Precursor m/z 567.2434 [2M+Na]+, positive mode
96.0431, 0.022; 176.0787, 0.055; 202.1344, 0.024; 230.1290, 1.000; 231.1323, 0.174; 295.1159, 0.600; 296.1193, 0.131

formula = C14H16N4O2
fragments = 295.1159 C14H16N4NaO2+, 230.1290 C13H16N3O+, 176.0787 C7H11N3NaO+
groups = lactam; benzene ring
smiles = CN1CCC(N(C)c2nc(-c3ccccc3)no2)C1=O
instrument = Bruker timsTOF Pro 2
collision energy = 40 eV
ccs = 219.0
